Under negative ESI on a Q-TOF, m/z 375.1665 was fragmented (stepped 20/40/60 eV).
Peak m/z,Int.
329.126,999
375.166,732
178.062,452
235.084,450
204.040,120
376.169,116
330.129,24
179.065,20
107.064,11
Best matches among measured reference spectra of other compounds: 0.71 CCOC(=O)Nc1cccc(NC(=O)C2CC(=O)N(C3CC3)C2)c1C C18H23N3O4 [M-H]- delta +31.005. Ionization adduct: [M-H]-. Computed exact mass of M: 376.1747. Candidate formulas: C18H24N4O5 (-2.4 ppm), C14H31F2N2O3PS (-6.2 ppm), C23H27ClF2 (-8.4 ppm); 83 CHNOPSFCl formulas within 10 ppm. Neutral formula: C18H24N4O5. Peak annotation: 329.126 C16H17N4O4-; 235.084 C10H11N4O3-; 178.062 C8H8N3O2-. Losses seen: C2H6O (ethanol) to 329.126. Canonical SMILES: CCOC(=O)C1CCCN(CC(=O)Nc2cc(C(N)=O)cc(C(N)=O)c2)C1. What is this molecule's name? ethyl 1-{[(3,5-dicarbamoylphenyl)carbamoyl]methyl}piperidine-3-carboxylate.
